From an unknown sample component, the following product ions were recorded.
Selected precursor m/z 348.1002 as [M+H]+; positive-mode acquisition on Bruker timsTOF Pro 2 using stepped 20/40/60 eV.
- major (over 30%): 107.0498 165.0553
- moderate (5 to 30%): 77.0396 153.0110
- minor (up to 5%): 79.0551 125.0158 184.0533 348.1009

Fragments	165.0553 C9H9O3+; 153.0110 C8H6ClO+; 107.0498 C7H7O+
Diagnostic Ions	125.0158 = chlorobenzyl; 107.0498 = hydroxybenzyl; 77.0396 = phenyl
Formula	C18H18ClNO4
Smiles	Cc1ccc(C(=O)N(C)Cc2ccc(OCC(=O)O)cc2)cc1Cl
